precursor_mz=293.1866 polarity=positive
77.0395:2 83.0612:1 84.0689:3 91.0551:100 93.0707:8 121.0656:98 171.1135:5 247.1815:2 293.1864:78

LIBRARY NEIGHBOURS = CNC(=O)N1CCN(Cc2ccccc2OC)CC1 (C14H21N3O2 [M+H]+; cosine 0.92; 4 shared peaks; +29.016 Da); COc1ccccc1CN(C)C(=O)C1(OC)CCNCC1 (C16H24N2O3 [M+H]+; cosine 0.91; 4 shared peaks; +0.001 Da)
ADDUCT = [M+H]+
NEUTRAL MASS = 292.1787
FORMULA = C16H24N2O3
RDBE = 6
GROUPS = carboxylic acid, methoxy, tertiary amine, benzene ring, piperazine
SMILES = CCC(C(=O)O)N1CCN(Cc2ccccc2OC)CC1
INSTRUMENT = Bruker timsTOF Pro 2
COLLISION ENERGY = 20/40/60 eV combined
CCS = 167.8
